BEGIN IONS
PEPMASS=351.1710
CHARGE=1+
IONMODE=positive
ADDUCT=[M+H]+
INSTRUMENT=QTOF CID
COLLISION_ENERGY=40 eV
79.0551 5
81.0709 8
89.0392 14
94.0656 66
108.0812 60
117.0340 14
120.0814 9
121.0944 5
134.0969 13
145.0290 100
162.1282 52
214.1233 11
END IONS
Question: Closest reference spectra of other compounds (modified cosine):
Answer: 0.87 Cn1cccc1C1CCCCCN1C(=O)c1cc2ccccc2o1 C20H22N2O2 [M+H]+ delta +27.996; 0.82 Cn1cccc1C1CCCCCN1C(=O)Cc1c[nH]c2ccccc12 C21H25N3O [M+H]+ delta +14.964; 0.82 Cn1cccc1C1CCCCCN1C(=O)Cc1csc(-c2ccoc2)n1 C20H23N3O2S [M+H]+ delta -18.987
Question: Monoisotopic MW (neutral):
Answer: 350.1630
Question: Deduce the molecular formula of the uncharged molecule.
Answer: C21H22N2O3
Question: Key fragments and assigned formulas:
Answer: 145.0290 C9H5O2+, 108.0812 C7H10N+, 94.0656 C6H8N+
Question: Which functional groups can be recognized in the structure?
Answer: amide, benzene ring
Question: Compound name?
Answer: 3-[2-(1-methyl-1H-pyrrol-2-yl)azepane-1-carbonyl]-1H-isochromen-1-one
Question: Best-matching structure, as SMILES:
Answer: Cn1cccc1C1CCCCCN1C(=O)c1cc2ccccc2c(=O)o1
